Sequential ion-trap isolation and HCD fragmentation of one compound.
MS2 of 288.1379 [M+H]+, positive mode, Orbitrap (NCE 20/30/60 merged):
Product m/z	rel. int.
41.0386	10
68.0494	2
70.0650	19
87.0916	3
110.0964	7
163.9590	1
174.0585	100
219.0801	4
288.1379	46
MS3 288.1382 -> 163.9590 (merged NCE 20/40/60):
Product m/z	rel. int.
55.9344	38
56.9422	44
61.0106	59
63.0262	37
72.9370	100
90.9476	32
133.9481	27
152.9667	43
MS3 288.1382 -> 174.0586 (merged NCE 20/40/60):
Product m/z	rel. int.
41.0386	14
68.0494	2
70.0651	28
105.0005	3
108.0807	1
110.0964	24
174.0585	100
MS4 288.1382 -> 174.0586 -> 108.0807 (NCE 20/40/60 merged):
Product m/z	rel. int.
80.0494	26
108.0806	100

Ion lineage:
C12H22N3O3S+ -(C5H10N2O)-> C7H12NO2S+ -(H2O2S)-> C7H10N+
Q: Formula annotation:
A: C12H21N3O3S
Q: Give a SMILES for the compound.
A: O=C(C1CCCN1S(=O)(=O)C1CC1)N1CCNCC1
